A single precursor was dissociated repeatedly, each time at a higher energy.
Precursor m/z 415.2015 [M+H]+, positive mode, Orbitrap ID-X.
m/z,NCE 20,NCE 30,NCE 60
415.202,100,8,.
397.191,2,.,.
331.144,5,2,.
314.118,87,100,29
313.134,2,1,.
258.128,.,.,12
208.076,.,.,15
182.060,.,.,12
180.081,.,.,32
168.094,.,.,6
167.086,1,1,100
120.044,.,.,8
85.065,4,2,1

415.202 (C26H27N2O3+) dominates at low energy and 167.086 (C13H11+) at high energy.
fragments	314.118 C21H16NO2+; 258.128 C19H16N+; 208.076 C14H10NO+; 180.081 C13H10N+; 167.086 C13H11+
formula	C26H26N2O3
smiles	O=C(NCC1CCCO1)c1cccc(NC(=O)C(c2ccccc2)c2ccccc2)c1
